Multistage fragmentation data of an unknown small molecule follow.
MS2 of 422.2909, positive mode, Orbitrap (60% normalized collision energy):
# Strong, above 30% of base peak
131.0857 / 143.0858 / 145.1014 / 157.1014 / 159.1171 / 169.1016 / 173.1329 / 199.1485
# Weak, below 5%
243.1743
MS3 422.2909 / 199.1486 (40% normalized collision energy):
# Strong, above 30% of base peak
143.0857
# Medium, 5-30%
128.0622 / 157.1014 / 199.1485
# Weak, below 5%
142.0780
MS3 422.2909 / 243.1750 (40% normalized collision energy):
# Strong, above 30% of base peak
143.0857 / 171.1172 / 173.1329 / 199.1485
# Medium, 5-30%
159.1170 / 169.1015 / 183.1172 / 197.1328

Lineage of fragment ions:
C24H40NO5+, minus C9H21NO5 gives C15H19+
C24H40NO5+, minus C7H17NO4 gives C17H23O+
Ion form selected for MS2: [M+NH4]+. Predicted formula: C24H36O5. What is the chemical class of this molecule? Delta valerolactones. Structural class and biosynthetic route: Polyketides / Cyclic polyketides. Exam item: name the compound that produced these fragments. lovastatin. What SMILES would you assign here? CCC(C)C(=O)OC1CC(C)C=C2C=CC(C)C(CCC3CC(O)CC(=O)O3)C21.
